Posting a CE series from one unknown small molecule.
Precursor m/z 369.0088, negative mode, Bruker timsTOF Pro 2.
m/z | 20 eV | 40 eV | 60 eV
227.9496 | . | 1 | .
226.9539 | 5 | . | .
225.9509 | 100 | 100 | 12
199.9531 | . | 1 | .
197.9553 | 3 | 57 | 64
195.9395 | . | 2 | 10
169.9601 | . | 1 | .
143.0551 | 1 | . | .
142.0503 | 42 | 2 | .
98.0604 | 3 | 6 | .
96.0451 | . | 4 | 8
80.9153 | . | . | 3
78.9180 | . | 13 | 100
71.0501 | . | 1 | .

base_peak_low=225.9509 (C8H5BrNO2-); base_peak_high=78.9180 (Br-)
ADDUCT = [M-H]-
FORMULA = C14H15BrN2O5
SMILES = CN(CC(=O)O)C(=O)CCN1C(=O)COc2cc(Br)ccc21
